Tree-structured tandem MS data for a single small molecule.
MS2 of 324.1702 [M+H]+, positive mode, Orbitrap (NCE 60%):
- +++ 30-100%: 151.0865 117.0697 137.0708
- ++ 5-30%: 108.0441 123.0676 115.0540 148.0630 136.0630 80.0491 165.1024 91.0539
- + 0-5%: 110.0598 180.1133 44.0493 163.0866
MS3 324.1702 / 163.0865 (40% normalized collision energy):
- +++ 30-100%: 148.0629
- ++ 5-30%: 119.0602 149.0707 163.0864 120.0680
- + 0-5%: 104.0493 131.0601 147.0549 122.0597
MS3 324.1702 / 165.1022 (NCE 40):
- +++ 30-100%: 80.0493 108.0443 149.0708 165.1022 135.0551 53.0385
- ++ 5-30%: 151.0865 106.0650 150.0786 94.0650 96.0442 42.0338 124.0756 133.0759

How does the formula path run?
C19H22N3O2+, minus C10H11NO gives C9H11N2O+
C19H22N3O2+, minus C10H9NO gives C9H13N2O+
Which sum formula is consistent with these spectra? C19H21N3O2. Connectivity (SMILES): COc1cc(N2CCN(C3Cc4ccccc4C3)CC2=O)ccn1. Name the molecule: 4-(2,3-Dihydro-1H-inden-2-yl)-1-(2-methoxypyridin-4-yl)piperazin-2-one.
